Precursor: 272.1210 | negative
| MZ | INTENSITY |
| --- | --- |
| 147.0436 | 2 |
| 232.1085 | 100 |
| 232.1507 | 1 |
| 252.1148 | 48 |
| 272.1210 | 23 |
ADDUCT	[M-H]-
NEUTRAL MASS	273.1289
FORMULA	C12H17F2N3O2
PRECURSOR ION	C12H16F2N3O2-
GROUPS	amide; pyrazole
NAME	N-[3-(difluoromethyl)-5-methyl-1H-pyrazol-4-yl]-2-(oxan-4-yl)acetamide
SMILES	Cc1[nH]nc(C(F)F)c1NC(=O)CC1CCOCC1
INSTRUMENT	Orbitrap ID-X
COLLISION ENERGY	NCE 15%
